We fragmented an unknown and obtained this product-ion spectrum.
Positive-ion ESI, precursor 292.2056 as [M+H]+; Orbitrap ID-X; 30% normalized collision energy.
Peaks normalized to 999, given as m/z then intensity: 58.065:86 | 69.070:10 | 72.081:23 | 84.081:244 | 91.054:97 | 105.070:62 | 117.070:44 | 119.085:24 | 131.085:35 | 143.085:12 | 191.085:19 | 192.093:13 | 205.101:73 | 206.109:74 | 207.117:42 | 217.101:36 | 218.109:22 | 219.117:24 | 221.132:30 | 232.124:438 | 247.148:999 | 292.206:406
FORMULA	C21H25N
GROUPS	tertiary amine, benzene ring
NAME	Melitracen
SMILES	CN(C)CCC=C1c2ccccc2C(C)(C)c2ccccc21
